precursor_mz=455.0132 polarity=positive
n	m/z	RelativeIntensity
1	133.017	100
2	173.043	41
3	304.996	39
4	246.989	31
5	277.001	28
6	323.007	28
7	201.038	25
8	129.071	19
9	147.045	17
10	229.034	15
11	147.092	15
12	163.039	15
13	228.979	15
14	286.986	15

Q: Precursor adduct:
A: [M+H]+
Q: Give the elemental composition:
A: C18H15ClN2O6S2
Q: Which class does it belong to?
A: Organoheterocyclic compounds > Benzodioxoles
Q: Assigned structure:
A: Cc1cc2c(cc1CC(=O)c1sccc1S(=O)(=O)Nc1onc(C)c1Cl)OCO2
Q: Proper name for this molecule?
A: Sitaxsentan
Q: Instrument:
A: Orbitrap ID-X
Q: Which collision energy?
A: stepped or merged NCE 15/20/60
